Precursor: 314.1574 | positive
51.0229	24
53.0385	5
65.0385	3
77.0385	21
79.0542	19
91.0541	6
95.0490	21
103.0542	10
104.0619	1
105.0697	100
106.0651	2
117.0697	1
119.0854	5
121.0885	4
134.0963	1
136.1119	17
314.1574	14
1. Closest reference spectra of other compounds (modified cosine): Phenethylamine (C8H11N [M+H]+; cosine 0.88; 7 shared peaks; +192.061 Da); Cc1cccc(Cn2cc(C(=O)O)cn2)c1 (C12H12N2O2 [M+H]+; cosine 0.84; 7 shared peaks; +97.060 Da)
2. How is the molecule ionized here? [M+H]+
3. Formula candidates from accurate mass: C13H22F3NO4 (+0.1 ppm), C19H23NOS (+0.3 ppm), C16H24FNO2S (-3.4 ppm); 13 CHNOPSFCl formulas within 5 ppm
4. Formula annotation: C19H23NOS
5. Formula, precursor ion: C19H24NOS+
6. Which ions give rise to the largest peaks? 136.1119 C9H14N+, 105.0697 C8H9+, 103.0542 C8H7+, 79.0542 C6H7+, 77.0385 C6H5+
7. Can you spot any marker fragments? 91.0541 = benzyl/tropylium; 77.0385 = phenyl
8. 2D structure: Cc1cc(C)c(NC(=O)CSCc2ccccc2C)c(C)c1
9. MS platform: Orbitrap ID-X, MSn scans merged into one pseudo-MS2
10. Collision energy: NCE 15/20/40/60 merged
